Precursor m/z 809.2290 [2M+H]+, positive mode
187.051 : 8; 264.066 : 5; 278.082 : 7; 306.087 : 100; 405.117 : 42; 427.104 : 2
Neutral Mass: 404.1096
Formula: C19H15F3N4O3
Groups: amide; benzene ring; trifluoromethyl
Smiles: Cn1nc(C(=O)Nc2ccccc2C(=O)NCC(F)(F)F)c2ccccc2c1=O
Instrument: Bruker timsTOF Pro 2
Collision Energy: 20/40/60 eV combined
Ccs: 261.4
